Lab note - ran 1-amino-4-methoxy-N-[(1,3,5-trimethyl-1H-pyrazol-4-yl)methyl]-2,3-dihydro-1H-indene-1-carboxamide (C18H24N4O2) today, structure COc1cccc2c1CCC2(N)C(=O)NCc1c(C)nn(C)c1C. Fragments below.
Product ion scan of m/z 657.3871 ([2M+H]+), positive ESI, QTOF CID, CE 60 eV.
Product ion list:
moz: 123.0924, ab: 100, ann: C7H11N2+
moz: 138.1034, ab: 58, ann: C7H12N3+
moz: 147.0811, ab: 20, ann: C10H11O+
moz: 111.0922, ab: 17, ann: C6H11N2+
moz: 312.1710, ab: 13, ann: C18H22N3O2+
moz: 255.1497, ab: 11
moz: 329.1977, ab: 5, ann: C18H25N4O2+
moz: 173.0590, ab: 2, ann: C11H9O2+
